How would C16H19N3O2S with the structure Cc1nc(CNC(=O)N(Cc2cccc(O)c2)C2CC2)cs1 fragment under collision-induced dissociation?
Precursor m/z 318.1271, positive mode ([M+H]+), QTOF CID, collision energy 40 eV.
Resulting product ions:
mz,intensity,formula
107.0498,100,C7H7O+
112.0223,52,C5H6NS+
77.0389,7,C6H5+
70.9951,6,
79.0541,4,C6H7+
155.0286,3,C6H7N2OS+
Collision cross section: 172.6
